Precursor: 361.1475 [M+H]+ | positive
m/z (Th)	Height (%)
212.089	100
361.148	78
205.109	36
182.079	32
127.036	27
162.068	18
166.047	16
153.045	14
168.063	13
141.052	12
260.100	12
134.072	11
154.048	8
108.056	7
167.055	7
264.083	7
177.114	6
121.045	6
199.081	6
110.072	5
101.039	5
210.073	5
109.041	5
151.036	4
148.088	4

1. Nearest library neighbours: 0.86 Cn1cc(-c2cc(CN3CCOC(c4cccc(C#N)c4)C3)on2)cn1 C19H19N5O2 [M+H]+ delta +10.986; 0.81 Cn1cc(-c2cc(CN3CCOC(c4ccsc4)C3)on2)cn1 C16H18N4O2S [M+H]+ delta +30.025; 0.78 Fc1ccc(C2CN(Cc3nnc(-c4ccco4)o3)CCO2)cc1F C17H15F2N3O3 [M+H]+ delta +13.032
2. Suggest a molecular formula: C18H18F2N4O2
3. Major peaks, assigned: 212.089 C11H12F2NO+; 182.079 C10H10F2N+; 127.036 C7H5F2+
4. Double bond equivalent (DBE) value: 11
5. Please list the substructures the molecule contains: tertiary amine, benzene ring, morpholine, pyrazole, aryl fluoride
6. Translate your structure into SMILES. Cn1cc(-c2cc(CN3CCOC(c4ccc(F)cc4F)C3)on2)cn1
7. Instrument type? Bruker timsTOF Pro 2
8. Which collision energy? 20/40/60 eV combined
9. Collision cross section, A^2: 190.8
